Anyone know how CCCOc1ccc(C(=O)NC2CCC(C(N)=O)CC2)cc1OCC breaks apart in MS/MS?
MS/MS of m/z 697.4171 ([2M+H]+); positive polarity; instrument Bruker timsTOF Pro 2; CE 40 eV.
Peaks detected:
s (> 30 %) at m/z 349.2130 [C19H29N2O4+].
m (5–30 %) at m/z 332.1842 [C19H26NO4+], 224.1287 [C12H18NO3+], 207.1043, 126.0917 [C7H12NO+].
w (≤ 5 %) at m/z 304.1902 [C18H26NO3+].
Ion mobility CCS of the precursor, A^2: 282.8
